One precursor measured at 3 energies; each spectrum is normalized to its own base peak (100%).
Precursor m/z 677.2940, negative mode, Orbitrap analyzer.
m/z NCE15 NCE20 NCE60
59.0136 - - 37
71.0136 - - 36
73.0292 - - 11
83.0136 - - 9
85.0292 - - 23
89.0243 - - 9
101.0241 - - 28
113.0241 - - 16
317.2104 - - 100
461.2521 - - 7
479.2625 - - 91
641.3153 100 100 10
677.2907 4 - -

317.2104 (C20H29O3-) becomes the base peak at high energy, while 641.3153 (C32H49O13-) holds that role at low energy.
{"adduct": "[M+Cl]-", "fragments": "641.3153 C32H49O13-; 479.2625 C26H39O8-; 317.2104 C20H29O3-; 113.0241 C5H5O3-; 101.0241 C4H5O3-; 85.0292 C4H5O2-; 73.0292 C3H5O2-; 71.0136 C3H3O2-", "formula": "C32H50O13", "name": "Steviolbioside", "smiles": "C=C1CC23CCC4C(C)(C(=O)O)CCCC4(C)C2CCC1(OC1OC(CO)C(O)C(O)C1OC1OC(CO)C(O)C(O)C1O)C3", "main_genus": "Stevia"}
